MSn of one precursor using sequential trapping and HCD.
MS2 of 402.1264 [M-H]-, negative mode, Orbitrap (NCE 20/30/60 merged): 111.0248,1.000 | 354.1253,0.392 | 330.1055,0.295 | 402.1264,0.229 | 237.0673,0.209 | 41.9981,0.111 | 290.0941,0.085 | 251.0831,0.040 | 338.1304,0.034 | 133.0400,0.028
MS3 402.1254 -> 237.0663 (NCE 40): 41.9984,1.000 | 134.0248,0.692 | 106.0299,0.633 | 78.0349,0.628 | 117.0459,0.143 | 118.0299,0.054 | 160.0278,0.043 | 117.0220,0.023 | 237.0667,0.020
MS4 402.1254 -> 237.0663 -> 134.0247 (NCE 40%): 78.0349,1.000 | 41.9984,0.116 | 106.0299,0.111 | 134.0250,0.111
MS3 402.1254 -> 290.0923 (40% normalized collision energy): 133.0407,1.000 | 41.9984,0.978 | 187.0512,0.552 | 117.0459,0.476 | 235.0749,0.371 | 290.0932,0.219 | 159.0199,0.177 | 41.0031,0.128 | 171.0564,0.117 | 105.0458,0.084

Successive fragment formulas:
C23H17FN3O3- -(C6H5FO)-> C17H12N3O2-
FORMULA	C23H18FN3O3
SMILES	CC(Oc1ccccc1F)C(=O)Nc1ccc(-c2nc(-c3ccccc3)no2)cc1
NAME	2-(2-fluorophenoxy)-N-[4-(3-phenyl-1,2,4-oxadiazol-5-yl)phenyl]propanamide
